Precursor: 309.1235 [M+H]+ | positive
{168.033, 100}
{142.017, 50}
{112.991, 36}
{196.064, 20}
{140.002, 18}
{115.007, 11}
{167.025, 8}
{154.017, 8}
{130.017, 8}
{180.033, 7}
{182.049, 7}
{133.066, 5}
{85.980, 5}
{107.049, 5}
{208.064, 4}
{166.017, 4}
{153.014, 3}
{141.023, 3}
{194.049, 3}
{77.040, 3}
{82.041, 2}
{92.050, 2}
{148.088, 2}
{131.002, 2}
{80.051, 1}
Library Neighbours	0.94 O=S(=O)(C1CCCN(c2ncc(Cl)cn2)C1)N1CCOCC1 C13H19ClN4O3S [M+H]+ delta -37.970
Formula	C13H17ClN6O
Groups	methoxy, piperidine, pyrimidine, aryl chloride
Smiles	COCc1n[nH]c(C2CCCCN2c2ncc(Cl)cn2)n1
Name	5-chloro-2-{2-[3-(methoxymethyl)-1H-1,2,4-triazol-5-yl]piperidin-1-yl}pyrimidine
Instrument	Bruker timsTOF Pro 2
Collision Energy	60 eV
Ccs	170.1
